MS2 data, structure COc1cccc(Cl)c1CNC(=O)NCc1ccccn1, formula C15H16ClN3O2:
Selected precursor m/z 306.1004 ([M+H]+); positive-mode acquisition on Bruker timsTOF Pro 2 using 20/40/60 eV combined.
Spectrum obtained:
# Ion m/z|Int. (%)|label
89.039|5|C7H5+
91.055|2|C7H7+
92.050|100|C6H6N+
99.000|3|C5H4Cl+
109.077|68|C6H9N2+
125.016|35|C7H6Cl+
127.032|3|C7H8Cl+
135.056|77|C7H7N2O+
155.027|51|C8H8ClO+
172.053|8|C8H11ClNO+
CCS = 167.8
